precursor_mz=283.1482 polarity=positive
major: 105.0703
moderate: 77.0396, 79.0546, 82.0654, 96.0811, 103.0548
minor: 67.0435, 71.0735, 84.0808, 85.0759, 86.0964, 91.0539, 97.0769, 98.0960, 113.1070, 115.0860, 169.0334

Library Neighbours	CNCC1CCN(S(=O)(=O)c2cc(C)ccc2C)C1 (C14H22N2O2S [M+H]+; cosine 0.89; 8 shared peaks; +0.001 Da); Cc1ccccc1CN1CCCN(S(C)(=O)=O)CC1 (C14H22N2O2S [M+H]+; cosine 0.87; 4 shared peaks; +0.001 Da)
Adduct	[M+H]+
Neutral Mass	282.1402
Formula	C14H22N2O2S
Diagnostic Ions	77.0396 = phenyl
Smiles	CCc1ccccc1S(=O)(=O)N1CC(CN(C)C)C1
Instrument	Bruker timsTOF Pro 2
Collision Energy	40 eV
Ccs	164.7
